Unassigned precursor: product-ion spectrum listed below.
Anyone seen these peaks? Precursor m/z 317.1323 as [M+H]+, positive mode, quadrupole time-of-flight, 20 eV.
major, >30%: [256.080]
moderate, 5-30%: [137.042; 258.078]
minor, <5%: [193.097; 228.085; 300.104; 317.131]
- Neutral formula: C17H20N2O2S
- Propose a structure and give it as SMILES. CSc1ccc(CNc2cccc(C(=O)NCCO)c2)cc1
- Name: N-(2-hydroxyethyl)-3-({[4-(methylsulfanyl)phenyl]methyl}amino)benzamide
